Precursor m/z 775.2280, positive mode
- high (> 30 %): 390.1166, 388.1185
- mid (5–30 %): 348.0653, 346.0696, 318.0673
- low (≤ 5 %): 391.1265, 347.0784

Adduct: [2M+H]+
Formula: C18H18ClN5O3
Smiles: COc1cc(C(=O)Nc2cccc(-n3cnnn3)c2)cc(Cl)c1OC(C)C
Instrument: Bruker timsTOF Pro 2
Collision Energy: 20 eV
Ccs: 272.8
